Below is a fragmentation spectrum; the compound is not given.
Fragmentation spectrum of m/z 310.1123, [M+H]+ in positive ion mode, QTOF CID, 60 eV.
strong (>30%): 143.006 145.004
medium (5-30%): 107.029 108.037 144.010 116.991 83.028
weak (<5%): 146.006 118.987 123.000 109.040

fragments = 143.006 C7H5ClF+; 108.037 C7H5F+; 107.029 C7H4F+
formula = C15H17ClFN3O
rdbe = 8
groups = tertiary amine; benzene ring; piperidine; aryl fluoride; aryl chloride
smiles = Cc1noc(C2CCCN(Cc3c(F)cccc3Cl)C2)n1
